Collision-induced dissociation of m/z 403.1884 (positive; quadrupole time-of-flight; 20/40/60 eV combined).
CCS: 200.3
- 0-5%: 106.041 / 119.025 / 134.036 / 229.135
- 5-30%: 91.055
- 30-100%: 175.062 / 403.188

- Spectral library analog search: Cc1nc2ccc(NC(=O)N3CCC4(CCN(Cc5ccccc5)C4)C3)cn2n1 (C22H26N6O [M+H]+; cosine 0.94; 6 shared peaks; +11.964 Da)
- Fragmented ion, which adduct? [M+H]+
- Formulas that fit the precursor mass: C22H22N6O2 (+1.7 ppm), C16H29F3N2O4S (+2.8 ppm), C18H27F5O4 (-4.5 ppm), C17H35ClO6S (-7.9 ppm), C14H30N2O11 (-9.5 ppm); 116 CHNOPSFCl formulas within 10 ppm
- MolecularFormula: C22H22N6O2
- Can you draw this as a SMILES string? Cc1nc2ccc(NC(=O)C3CCOC3c3cnn(Cc4ccccc4)c3)cn2n1
- Best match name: (2S,3S)-2-(1-benzyl-1H-pyrazol-4-yl)-N-{2-methyl-[1,2,4]triazolo[1,5-a]pyridin-6-yl}oxolane-3-carboxamide
